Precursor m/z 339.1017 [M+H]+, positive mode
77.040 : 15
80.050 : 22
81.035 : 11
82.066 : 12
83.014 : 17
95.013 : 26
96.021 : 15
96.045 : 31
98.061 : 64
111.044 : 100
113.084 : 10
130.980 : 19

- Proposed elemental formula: C15H18N2O5S
- Major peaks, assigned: 130.980 C4H3O3S+, 111.044 C6H7O2+, 98.061 C5H8NO+, 96.045 C5H6NO+, 80.050 C5H6N+
- Functional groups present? methoxy, sulfonamide, pyridine, pyrrolidine, furan
- Proposed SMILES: COC1CC(COc2cccnc2)N(S(=O)(=O)c2ccco2)C1
- Which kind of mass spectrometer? Bruker timsTOF Pro 2
- Which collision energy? 60 eV
- Collision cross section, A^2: 169.3
